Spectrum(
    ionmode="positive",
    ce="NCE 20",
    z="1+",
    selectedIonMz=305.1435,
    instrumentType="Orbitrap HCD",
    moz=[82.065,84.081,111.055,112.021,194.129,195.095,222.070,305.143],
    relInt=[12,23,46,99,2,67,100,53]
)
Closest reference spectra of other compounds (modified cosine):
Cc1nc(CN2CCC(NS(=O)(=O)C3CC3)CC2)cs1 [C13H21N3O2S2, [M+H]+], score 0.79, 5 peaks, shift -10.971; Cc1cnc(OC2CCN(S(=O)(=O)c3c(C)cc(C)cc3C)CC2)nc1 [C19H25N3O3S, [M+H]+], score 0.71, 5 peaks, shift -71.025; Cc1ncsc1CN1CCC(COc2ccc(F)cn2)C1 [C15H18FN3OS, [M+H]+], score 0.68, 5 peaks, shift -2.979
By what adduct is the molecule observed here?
[M+H]+
Provide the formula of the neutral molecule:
C15H20N4OS
Precursor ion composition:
C15H21N4OS+
Top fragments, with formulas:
195.095 C10H15N2S+, 112.021 C5H6NS+, 111.055 C5H7N2O+
Annotated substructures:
tertiary amine, piperidine, thiazole, pyrimidine
Which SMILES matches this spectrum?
Cc1cnc(OC2CCN(Cc3scnc3C)CC2)nc1
